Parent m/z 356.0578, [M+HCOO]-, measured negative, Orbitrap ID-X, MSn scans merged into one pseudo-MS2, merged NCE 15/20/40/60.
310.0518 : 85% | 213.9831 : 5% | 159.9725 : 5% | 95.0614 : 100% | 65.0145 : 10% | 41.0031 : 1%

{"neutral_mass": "311.0592", "formula": "C14H15Cl2N3O", "precursor_ion": "C15H16Cl2N3O3-", "fragments": "310.0518 C14H14Cl2N3O-, 213.9831 C9H6Cl2NO-, 95.0614 C5H7N2-", "groups": "amide, benzene ring, pyrazole, aryl chloride", "smiles": "Cc1cc(C)n(CCC(=O)Nc2cc(Cl)cc(Cl)c2)n1"}
